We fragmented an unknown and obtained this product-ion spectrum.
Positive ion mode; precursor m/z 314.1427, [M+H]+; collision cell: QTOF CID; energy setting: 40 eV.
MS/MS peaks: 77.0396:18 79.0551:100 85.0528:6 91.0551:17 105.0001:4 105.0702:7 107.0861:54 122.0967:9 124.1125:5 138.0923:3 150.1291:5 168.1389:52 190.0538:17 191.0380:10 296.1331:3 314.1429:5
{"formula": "C15H23NO4S", "smiles": "O=C(CS(=O)(=O)C1CC1)N1CCOC2(CC3CCC2C3)C1"}
